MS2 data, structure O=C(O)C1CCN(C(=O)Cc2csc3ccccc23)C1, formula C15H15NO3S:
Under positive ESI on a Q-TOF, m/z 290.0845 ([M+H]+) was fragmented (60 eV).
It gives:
big peaks [over 30%]: 147.0276. mid-size peaks [5 to 30%]: 103.0551 115.0557. small peaks [up to 5%]: 77.0390 98.0607.
Collision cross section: 165.5
